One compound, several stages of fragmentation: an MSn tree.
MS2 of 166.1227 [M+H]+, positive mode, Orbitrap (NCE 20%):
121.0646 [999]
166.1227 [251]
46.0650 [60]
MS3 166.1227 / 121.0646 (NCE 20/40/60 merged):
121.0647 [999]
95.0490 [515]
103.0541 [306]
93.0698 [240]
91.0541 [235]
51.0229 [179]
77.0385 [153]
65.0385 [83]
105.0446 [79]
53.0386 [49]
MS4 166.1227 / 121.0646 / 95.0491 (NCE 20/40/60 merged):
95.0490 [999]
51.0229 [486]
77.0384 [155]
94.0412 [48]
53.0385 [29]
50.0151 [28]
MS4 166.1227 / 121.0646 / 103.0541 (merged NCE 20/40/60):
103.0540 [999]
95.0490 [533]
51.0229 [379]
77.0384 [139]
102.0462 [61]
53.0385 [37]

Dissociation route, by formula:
C10H16NO+, minus C2H7N gives C8H9O+, minus C2H2 gives C6H7O+
C10H16NO+, minus C2H7N gives C8H9O+, minus H2O gives C8H7+
Q: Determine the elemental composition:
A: C10H15NO
Q: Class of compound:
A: Benzenoids > Benzene and substituted derivatives > Phenethylamines
Q: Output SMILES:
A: CN(C)CCc1ccc(O)cc1
Q: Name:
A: Hordenine
Q: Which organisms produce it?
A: Acacia holosericea, Acacia harpophylla and 36 more
